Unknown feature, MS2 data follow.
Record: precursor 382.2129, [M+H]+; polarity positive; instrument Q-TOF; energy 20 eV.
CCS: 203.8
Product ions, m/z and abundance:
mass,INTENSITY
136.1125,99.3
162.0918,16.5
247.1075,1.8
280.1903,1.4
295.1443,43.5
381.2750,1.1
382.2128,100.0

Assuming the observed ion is [M+H]+, M is 382.2129 - 1.0073 = 381.2056 Da.
Formula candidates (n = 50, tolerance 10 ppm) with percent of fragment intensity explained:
C15H27N9OS -0.8 ppm, 99%
C22H27N3O3 +1.0 ppm, 99%
C17H28ClN7O +3.2 ppm, 99%
Coverage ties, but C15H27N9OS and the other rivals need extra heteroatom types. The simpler C22H27N3O3 is right (+1.0 ppm; RDBE 11).
What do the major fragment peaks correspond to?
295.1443 C18H19N2O2+, loss of morpholine (C4H9NO)
162.0918 C10H12NO+, loss of C12H16N2O2
136.1125 C9H14N+, loss of C13H14N2O3
The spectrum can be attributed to 1-cyclopropyl-2,5-dimethyl-N-[2-methyl-3-(morpholine-4-carbonyl)phenyl]-1H-pyrrole-3-carboxamide, C22H27N3O3, C1(n2c(C)cc(C(=O)Nc3cccc(C(=O)N4CCOCC4)c3C)c2C)CC1.
